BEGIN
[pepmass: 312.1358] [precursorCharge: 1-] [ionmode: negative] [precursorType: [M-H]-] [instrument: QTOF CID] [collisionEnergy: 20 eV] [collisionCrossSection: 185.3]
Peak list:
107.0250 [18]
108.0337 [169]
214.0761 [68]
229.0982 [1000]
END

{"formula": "C17H19N3O3", "smiles": "C=CCNC(=O)Nc1ccc(Oc2ccc(C)cc2OC)nc1"}
